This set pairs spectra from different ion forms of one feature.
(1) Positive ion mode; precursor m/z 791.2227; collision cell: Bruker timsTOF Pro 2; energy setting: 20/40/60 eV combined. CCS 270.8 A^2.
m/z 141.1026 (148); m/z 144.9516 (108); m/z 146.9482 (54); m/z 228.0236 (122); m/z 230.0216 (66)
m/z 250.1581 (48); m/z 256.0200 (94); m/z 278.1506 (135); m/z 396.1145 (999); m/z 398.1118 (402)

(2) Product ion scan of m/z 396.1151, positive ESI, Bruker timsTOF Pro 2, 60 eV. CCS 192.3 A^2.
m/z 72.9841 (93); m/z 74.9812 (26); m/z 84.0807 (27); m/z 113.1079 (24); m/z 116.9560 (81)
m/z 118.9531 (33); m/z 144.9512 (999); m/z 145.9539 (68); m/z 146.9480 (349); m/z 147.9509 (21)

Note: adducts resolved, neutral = 395.1077 from 791.2227 as [2M+H]+; 395.1078 from 396.1151 as [M+H]+.
1. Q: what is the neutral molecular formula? C18H22ClN3O3S
2. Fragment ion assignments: from the [M+H]+ precursor, 144.9512 C5H2ClOS+; 116.9560 C4H2ClS+
3. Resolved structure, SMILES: O=C(c1ccc(Cl)s1)N1CCC(C(=O)N2CCN(C3CC3)C(=O)C2)CC1
4. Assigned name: 4-[1-(5-chlorothiophene-2-carbonyl)piperidine-4-carbonyl]-1-cyclopropylpiperazin-2-one
